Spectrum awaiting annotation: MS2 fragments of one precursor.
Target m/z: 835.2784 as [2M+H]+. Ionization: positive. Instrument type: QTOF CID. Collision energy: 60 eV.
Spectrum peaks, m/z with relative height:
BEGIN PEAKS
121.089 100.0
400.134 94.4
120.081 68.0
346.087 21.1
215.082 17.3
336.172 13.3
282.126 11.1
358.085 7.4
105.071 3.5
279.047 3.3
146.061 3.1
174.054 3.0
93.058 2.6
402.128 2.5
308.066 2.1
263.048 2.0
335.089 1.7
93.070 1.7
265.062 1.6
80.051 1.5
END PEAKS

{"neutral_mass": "417.1358", "precursor_ion": "C40H47N6O10S2+", "fragments": "215.082 C12H11N2O2+; 121.089 C8H11N+; 120.081 C8H10N+; 105.071 C8H9+", "formula": "C20H23N3O5S", "rdbe": "11", "groups": "amide, alcohol, sulfonamide, benzene ring, pyrrolidine", "smiles": "Cc1nc(C)c(C(=O)Nc2cccc(S(=O)(=O)N3CC4CC5CC4C3C5O)c2)o1"}
